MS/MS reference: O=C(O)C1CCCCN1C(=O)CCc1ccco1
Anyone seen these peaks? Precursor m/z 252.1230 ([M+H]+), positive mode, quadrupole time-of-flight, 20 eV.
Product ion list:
ProductMz & relative abundance & label \\
81.034 & 141 & C5H5O+ \\
84.081 & 329 & C5H10N+ \\
130.087 & 1000 & C6H12NO2+ \\
206.119 & 62 & C12H16NO2+ \\
252.124 & 40 & C13H18NO4+ \\
